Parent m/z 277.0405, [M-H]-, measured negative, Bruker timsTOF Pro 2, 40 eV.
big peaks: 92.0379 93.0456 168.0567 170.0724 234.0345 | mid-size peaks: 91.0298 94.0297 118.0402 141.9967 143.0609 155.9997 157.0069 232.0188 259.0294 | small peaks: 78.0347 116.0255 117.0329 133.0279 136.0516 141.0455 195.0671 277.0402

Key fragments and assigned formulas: 234.0345 C10H8N3O2S-, 93.0456 C5H5N2-, 92.0379 C5H4N2-. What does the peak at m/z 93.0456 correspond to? C5H5N2-. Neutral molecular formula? C11H10N4O3S. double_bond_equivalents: 9. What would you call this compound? 3-(pyridine-3-sulfonamido)pyridine-4-carboxamide. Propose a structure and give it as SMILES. NC(=O)c1ccncc1NS(=O)(=O)c1cccnc1.
